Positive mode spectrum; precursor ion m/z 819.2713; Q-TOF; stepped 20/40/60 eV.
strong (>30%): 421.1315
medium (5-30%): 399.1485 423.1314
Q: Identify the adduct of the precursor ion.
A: [2M+Na]+
Q: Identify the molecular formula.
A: C20H22N4O3S
Q: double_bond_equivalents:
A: 12
